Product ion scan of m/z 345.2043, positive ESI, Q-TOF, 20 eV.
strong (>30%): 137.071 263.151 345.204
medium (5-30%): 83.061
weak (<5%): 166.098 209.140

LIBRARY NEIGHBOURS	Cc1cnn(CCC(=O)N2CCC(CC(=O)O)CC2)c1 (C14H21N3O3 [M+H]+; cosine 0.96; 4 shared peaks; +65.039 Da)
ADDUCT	[M+H]+
NEUTRAL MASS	344.1961
CANDIDATE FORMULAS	C22H29FS (-1.1 ppm), C17H24N6O2 (+2.8 ppm), C12H30FN4O4P (-5.4 ppm), C10H29FN8S2 (+8.6 ppm); 38 CHNOPSFCl formulas within 10 ppm
FORMULA	C17H24N6O2
FRAGMENTS	263.151 C13H19N4O2+, 137.071 C7H9N2O+, 83.061 C4H7N2+
GROUPS	amide, methoxy, piperazine, pyrazole, pyrimidine
SMILES	c1(OC)cc(C)nc(N2CCN(C(=O)CCn3cc(C)cn3)CC2)n1
